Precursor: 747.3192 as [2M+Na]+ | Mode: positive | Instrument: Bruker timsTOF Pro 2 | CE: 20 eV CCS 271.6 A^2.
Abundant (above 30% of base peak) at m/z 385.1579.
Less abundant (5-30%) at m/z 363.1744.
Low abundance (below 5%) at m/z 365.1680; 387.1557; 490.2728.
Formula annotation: C19H26N2O3S.
